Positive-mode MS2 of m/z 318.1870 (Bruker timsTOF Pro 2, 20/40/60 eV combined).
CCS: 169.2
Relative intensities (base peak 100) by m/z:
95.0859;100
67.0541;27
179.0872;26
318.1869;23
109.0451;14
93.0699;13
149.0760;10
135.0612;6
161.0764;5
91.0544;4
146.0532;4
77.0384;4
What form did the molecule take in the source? [M+H]+
What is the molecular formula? C19H24FNO2
Translate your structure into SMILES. C1(C(=O)NC(C2CC2)C2CC2)(c2cccc(F)c2)CCOCC1
